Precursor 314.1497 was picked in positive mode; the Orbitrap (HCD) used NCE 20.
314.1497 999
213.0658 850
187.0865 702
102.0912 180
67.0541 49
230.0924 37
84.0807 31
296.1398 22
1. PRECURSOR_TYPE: [M+H]+
2. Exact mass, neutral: 313.1426
3. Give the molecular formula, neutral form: C17H19N3O3
4. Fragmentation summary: 230.0924 C12H12N3O2+; 213.0658 C12H9N2O2+; 187.0865 C11H11N2O+; 102.0912 C5H12NO+; 84.0807 C5H10N+; 67.0541 C5H7+
5. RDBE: 10
6. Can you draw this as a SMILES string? O=C(NCC1CC(O)C1)Nc1cccc(Oc2ccccc2)n1
7. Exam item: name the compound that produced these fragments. 1-(6-phenoxypyridin-2-yl)-3-{[(1r,3r)-3-hydroxycyclobutyl]methyl}urea
